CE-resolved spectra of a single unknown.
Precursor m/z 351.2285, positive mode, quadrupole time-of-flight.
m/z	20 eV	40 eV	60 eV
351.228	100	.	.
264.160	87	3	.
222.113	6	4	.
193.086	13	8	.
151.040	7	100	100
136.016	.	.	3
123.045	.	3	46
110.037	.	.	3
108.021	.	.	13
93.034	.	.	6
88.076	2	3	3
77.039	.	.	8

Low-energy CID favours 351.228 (C19H31N2O4+), whereas high-energy CID favours 151.040 (C8H7O3+).
ADDUCT	[M+H]+
FORMULA	C19H30N2O4
SMILES	N(CC(C)(C)N1CCOCC1)C(=O)c1ccc(OC(C)C)c(OC)c1
